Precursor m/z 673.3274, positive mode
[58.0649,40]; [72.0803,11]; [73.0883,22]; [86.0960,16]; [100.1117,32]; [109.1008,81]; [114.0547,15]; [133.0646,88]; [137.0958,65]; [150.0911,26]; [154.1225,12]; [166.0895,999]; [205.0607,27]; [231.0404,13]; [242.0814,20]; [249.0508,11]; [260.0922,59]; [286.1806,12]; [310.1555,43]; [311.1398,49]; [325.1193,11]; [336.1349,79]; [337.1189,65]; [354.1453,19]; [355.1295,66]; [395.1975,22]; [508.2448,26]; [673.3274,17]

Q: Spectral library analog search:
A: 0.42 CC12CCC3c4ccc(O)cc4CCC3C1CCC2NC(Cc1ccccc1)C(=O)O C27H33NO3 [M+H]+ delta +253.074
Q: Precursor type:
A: [M+H-H2O]+
Q: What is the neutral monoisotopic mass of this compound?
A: 690.3299
Q: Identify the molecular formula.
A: C34H50N4O9S
Q: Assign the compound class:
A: Phenylpropanoids and polyketides > Macrolide lactams
Q: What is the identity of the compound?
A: Dalfopristin
Q: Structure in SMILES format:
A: CCN(CC)CCS(=O)(=O)C1CCN2C(=O)c3coc(n3)CC(=O)CC(O)C=C(C)C=CCNC(=O)C=CC(C)C(C(C)C)OC(=O)C12
Q: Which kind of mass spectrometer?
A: Orbitrap ID-X
Q: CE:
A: 30% (normalized)
